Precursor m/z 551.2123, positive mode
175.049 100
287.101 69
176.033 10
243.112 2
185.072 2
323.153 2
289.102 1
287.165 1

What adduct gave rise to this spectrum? [2M+Na]+
Calc. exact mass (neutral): 264.1110
Suggest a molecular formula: C13H16N2O4
Which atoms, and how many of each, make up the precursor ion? C26H32N4NaO8+
Which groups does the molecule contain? carboxylic acid; amide; methoxy; pyridine
Identify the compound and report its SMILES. COc1ncccc1C(=O)NC(C)(C(=O)O)C1CC1
Instrument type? Bruker timsTOF Pro 2
Energy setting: 40 eV
CCS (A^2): 284.0
